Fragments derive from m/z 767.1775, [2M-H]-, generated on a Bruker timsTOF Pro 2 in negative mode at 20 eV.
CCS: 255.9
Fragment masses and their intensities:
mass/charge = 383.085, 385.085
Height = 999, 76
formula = C15H20N4O4S2
precursor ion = C30H39N8O8S4-
